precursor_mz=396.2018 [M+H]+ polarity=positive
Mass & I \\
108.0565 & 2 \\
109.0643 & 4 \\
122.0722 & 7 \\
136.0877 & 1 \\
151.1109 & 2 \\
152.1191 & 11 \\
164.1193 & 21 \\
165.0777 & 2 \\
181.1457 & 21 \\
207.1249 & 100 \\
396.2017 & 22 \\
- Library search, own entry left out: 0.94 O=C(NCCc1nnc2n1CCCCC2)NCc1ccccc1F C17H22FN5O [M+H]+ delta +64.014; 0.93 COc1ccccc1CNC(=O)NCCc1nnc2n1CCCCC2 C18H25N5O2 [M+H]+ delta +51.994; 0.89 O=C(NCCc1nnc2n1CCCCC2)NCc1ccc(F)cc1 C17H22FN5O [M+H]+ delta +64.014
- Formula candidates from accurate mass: C20H29NO7 (+0.3 ppm), C16H26ClN9O (-0.9 ppm), C19H24F3N5O (+3.1 ppm), C14H27F2N7O2S (+7.6 ppm); 65 CHNOPSFCl formulas within 10 ppm
- Determine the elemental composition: C19H24F3N5O
- m/z 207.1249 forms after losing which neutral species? C9H10F3N
- What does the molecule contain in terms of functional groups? urea; benzene ring; trifluoromethyl
- Which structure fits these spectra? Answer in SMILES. CC(NC(=O)NCCc1nnc2n1CCCCC2)c1ccc(C(F)(F)F)cc1
- Which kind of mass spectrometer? Bruker timsTOF Pro 2
- Collision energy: stepped 20/40/60 eV
- CCS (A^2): 179.3
